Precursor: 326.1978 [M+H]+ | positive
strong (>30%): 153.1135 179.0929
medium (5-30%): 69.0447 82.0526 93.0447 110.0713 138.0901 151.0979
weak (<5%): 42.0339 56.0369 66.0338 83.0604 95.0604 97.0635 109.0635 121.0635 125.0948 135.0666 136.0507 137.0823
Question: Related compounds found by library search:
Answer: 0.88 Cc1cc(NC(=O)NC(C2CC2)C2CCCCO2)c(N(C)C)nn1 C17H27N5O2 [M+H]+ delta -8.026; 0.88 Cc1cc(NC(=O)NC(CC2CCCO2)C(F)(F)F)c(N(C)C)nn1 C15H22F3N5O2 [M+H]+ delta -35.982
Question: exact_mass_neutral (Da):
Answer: 325.1903
Question: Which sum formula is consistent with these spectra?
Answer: C18H23N5O
Question: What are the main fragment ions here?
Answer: 179.0929 C8H11N4O+, 153.1135 C7H13N4+, 138.0901 C6H10N4+
Question: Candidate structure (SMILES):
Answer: Cc1cc(NC(=O)NC2Cc3ccccc3C2C)c(N(C)C)nn1
Question: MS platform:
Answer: Orbitrap ID-X, MSn scans merged into one pseudo-MS2
Question: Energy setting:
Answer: stepped or merged NCE 20/30/40/60
